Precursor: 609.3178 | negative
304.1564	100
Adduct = [2M-H]-
Formula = C17H23NO4
Precursor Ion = C34H45N2O8-
Fragments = 304.1564 C17H22NO4-
Rdbe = 7
Instrument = Bruker timsTOF Pro 2
Collision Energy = 20 eV
Ccs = 237.2
